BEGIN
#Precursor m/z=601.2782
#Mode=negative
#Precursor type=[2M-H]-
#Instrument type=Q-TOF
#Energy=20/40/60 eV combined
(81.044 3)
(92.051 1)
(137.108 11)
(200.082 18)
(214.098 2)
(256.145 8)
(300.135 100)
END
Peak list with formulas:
300.135 C16H18N3O3-; 256.145 C15H18N3O-; 200.082 C11H10N3O-; 137.108 C8H13N2-
What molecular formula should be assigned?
C16H19N3O3
Rings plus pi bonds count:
9
Identified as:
3-[5-methyl-1-(2-methylpropyl)-1H-pyrazole-4-amido]benzoic acid
Can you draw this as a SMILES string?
O=C(O)c1cccc(NC(=O)c2cnn(CC(C)C)c2C)c1
